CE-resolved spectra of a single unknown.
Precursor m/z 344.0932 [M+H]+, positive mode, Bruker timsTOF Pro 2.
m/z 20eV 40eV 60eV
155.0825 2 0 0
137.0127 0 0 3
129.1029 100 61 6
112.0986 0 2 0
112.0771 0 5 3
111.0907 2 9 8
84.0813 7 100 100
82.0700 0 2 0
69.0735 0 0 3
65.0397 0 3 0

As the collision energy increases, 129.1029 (C6H13N2O+) gives way to 84.0813 (C5H10N+) as the dominant ion.
Question: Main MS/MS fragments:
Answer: 129.1029 C6H13N2O+, 84.0813 C5H10N+
Question: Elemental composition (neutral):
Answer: C15H19Cl2N3O2
Question: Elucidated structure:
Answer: N1CCC(C)C(NC(=O)NCCc2cc(Cl)cc(Cl)c2)C1=O
Question: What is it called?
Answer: 1-[2-(3,5-dichlorophenyl)ethyl]-3-(4-methyl-2-oxopiperidin-3-yl)urea
